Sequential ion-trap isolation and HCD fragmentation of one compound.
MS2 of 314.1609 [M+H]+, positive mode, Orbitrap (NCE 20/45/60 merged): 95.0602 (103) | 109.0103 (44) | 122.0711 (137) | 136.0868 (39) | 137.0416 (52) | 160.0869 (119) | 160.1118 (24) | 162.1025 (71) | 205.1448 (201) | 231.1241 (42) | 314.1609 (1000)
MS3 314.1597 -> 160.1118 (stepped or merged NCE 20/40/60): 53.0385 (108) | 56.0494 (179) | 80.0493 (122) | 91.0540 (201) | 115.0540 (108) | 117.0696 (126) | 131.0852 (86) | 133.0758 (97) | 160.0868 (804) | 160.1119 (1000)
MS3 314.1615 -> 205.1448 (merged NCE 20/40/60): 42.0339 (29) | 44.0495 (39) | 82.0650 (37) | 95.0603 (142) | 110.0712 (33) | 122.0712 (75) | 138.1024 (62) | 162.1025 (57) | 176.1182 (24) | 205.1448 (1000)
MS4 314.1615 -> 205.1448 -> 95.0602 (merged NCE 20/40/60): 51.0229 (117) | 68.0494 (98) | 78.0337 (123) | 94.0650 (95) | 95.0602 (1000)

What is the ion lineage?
C16H20N5O2+ -(C5H3NO2)-> C11H17N4+ -(C6H10N2)-> C5H7N2+
- Which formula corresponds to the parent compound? C16H19N5O2
- Structure, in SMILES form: Cc1ccc(N2CC3CN(C(=O)c4cc(C)on4)CC3C2)nn1
